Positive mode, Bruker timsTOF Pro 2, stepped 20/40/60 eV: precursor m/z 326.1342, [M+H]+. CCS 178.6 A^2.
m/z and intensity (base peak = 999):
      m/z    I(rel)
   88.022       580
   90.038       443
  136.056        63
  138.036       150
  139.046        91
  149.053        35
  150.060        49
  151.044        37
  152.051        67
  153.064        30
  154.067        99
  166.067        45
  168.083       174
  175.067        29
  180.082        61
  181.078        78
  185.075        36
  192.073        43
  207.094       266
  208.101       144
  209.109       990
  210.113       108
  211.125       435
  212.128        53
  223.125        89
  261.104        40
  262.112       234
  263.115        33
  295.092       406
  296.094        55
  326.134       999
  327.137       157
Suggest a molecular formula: C15H20FN3O2S. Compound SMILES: COc1cc(F)ccc1N1CCN(C(=O)C2CSCN2)CC1.
